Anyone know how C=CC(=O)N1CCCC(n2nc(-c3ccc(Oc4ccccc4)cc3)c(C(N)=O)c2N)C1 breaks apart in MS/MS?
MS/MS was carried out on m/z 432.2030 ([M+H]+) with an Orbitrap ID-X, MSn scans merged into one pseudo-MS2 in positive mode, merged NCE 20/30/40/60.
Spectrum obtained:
55.0178,26.8[C3H3O+] 55.0542,2.5[C4H7+] 56.0494,8.0[C3H6N+] 84.0442,3.7[C4H6NO+] 84.0805,100.0[C5H10N+]
119.0853,4.2 138.0911,45.3[C8H12NO+] 185.0583,4.2[C10H7N3O+] 278.0925,5.6[C16H12N3O2+] 415.1764,43.8[C24H23N4O3+]
432.2031,5.8[C24H26N5O3+]
